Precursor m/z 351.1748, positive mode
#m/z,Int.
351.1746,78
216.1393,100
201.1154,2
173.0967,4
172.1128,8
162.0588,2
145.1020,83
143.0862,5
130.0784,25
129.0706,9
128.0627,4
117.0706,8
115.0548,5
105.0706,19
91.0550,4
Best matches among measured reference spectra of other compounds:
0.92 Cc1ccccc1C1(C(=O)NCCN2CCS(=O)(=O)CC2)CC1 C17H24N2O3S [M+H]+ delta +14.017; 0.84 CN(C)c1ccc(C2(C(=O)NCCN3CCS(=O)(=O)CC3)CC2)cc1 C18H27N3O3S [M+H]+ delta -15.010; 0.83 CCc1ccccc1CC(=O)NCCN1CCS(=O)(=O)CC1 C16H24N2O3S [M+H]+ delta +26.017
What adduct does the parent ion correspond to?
[M+H]+
What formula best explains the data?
C18H26N2O3S
Identify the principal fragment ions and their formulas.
216.1393 C14H18NO+, 145.1020 C11H13+, 130.0784 C10H10+
What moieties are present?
amide, sulfone, tertiary amine, benzene ring
Resolved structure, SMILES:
Cc1cc(C)cc(C2(C(=O)NCCN3CCS(=O)(=O)CC3)CC2)c1
MS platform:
Bruker timsTOF Pro 2
CE:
20/40/60 eV combined
Collision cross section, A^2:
193.1
